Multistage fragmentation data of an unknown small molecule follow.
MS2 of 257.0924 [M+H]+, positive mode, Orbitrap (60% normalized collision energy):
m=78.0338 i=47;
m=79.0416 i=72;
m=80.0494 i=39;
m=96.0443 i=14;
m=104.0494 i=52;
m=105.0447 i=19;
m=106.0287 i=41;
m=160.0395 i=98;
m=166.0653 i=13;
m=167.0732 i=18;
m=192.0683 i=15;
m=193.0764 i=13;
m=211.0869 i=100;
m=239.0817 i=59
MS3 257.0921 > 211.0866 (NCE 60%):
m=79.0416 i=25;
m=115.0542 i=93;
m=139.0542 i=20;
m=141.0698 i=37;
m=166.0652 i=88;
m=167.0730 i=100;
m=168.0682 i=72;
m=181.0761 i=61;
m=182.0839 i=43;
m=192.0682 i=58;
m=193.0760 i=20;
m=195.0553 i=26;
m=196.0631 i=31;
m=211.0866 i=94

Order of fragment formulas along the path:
C14H13N2O3+ -(CH2O2)-> C13H11N2O+
{"formula": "C14H12N2O3", "smiles": "Cc1cccc(C(=O)O)c1NC(=O)c1ccncc1"}
